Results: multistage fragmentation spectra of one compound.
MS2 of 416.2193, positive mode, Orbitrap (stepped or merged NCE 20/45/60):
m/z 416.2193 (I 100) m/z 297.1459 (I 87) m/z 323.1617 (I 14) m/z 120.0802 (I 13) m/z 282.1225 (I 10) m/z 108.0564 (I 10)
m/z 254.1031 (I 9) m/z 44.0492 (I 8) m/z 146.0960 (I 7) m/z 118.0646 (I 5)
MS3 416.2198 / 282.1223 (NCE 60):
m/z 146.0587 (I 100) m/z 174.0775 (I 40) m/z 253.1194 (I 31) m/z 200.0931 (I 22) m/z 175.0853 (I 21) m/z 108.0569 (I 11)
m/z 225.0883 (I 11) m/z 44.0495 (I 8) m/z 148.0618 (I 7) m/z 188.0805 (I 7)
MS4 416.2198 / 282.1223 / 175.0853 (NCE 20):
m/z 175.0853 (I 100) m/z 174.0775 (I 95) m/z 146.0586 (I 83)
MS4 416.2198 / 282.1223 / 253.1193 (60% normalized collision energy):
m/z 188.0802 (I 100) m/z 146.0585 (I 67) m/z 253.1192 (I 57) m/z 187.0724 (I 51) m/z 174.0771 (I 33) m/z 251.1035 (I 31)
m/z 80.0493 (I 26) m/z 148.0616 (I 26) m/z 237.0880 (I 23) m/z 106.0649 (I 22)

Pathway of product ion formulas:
C23H26N7O+, minus C9H12N gives C14H14N6O+, minus C6H5NO gives C8H9N5+
C23H26N7O+, minus C9H12N gives C14H14N6O+, minus CHO gives C13H13N6+
Question: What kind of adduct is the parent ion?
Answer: [M+H]+
Question: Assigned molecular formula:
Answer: C23H25N7O
Question: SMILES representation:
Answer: COc1ccc(Nc2nc(N3CCN(c4ccccc4)CC3)c3cnn(C)c3n2)cc1
